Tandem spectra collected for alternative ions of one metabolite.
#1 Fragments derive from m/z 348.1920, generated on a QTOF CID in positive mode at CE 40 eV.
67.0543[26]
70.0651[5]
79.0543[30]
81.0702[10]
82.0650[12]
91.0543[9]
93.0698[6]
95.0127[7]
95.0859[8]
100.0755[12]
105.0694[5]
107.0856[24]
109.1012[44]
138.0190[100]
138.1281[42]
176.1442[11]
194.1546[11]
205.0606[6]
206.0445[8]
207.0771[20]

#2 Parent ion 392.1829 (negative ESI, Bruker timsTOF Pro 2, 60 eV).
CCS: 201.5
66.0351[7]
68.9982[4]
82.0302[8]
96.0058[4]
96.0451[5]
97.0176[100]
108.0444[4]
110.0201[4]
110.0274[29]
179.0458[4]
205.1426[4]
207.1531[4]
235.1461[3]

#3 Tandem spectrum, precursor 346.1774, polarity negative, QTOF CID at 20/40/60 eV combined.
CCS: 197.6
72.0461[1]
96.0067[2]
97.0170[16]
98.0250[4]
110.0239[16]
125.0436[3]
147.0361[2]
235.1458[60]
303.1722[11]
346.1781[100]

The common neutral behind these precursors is 347.1847 from 348.1920 as [M+H]+, 347.1847 from 392.1829 as [M+HCOO]-, 347.1847 from 346.1774 as [M-H]-.
- Neutral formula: C18H25N3O4
- Propose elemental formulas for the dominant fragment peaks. from the [M+HCOO]- precursor, 108.0444 C6H6NO-, 97.0176 C4H3NO2-, 96.0451 C5H6NO-, 82.0302 C4H4NO-, 66.0351 C4H4N-
- Output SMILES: NC(=O)c1ccc(C(=O)NCC2(O)CN(CC3CCC4CC4C3)C2)o1
